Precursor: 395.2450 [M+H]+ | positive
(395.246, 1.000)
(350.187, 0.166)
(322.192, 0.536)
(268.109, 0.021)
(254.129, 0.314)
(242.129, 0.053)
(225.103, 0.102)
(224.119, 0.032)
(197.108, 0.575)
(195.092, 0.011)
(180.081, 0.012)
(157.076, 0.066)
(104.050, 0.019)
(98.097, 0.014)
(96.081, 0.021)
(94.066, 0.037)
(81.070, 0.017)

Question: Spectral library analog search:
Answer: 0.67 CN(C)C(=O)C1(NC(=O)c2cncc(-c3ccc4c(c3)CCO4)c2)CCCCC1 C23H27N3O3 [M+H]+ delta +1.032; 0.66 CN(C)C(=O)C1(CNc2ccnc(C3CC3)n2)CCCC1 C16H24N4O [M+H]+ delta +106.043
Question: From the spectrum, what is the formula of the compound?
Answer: C23H30N4O2
Question: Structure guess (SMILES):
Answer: CN(C)C(=O)C1(CNC(=O)C2CCn3c(cnc3-c3ccccc3)C2)CCCC1
Question: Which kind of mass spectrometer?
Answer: Bruker timsTOF Pro 2
Question: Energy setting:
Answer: stepped 20/40/60 eV
Question: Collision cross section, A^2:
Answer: 193.5
